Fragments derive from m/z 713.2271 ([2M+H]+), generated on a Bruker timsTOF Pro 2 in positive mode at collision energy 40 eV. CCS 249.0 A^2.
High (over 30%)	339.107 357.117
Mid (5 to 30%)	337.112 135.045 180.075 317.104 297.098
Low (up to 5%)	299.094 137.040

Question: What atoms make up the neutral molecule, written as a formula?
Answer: C15H15F3N4O3
Question: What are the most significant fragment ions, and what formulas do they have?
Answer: 357.117 C15H16F3N4O3+, 339.107 C15H14F3N4O2+, 180.075 C6H9F3N3+
Question: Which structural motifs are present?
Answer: carboxylic acid, urea, benzene ring, pyrazole, trifluoromethyl
Question: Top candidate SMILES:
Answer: CCn1ncc(NC(=O)NCc2cccc(C(=O)O)c2)c1C(F)(F)F
Question: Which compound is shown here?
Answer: 3-[({[1-ethyl-5-(trifluoromethyl)-1H-pyrazol-4-yl]carbamoyl}amino)methyl]benzoic acid
